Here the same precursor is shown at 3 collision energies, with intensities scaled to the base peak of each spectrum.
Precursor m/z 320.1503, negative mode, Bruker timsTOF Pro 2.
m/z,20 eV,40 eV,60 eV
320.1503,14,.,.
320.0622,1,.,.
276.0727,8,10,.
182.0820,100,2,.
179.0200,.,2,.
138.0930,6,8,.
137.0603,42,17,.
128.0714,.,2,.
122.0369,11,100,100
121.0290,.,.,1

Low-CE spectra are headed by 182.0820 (C9H12NO3-); high-CE spectra are headed by 122.0369 (C7H6O2-).
Adduct: [M-H]-
Fragments: 182.0820 C9H12NO3-, 137.0603 C8H9O2-, 122.0369 C7H6O2-
Formula: C17H23NO5
Smiles: COc1cc(C)ccc1OCCC(=O)N1CCC(C)(C(=O)O)C1
Name: 1-[3-(2-methoxy-4-methylphenoxy)propanoyl]-3-methylpyrrolidine-3-carboxylic acid
